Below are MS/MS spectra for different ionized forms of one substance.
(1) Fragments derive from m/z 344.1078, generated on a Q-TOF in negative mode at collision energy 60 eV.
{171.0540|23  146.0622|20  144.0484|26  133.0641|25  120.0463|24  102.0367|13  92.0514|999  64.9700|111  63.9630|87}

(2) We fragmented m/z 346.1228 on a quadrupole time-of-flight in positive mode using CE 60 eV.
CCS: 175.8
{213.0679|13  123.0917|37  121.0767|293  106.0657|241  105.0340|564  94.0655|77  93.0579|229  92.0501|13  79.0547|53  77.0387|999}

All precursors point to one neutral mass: 345.1151 from 344.1078 as [M-H]-; 345.1155 from 346.1228 as [M+H]+.
Question: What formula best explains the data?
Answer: C17H19N3O3S
Question: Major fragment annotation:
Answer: from the [M-H]- precursor, 92.0514 C6H6N-, 64.9700 HO2S-, 63.9630 O2S-
Question: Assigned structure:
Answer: Cc1ccc(CNS(=O)(=O)C2CN(C(=O)c3ccccc3)C2)cn1
